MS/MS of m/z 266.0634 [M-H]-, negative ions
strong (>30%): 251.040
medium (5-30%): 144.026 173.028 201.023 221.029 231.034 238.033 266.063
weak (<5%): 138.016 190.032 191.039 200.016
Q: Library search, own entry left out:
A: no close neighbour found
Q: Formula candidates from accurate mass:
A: C13H11F2NO3 (-0.1 ppm), C9H10FN7S (+1.6 ppm), C7H12F2N5O2P (+3.8 ppm); 16 CHNOPSFCl formulas within 5 ppm
Q: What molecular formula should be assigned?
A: C13H11F2NO3
Q: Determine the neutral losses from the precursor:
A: CH3 (a methyl radical) to 251.040
Q: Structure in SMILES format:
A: COC(=O)c1c[nH]c(-c2ccc(F)cc2F)c1OC
Q: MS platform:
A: Orbitrap ID-X
Q: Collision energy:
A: NCE 20/30/60 merged
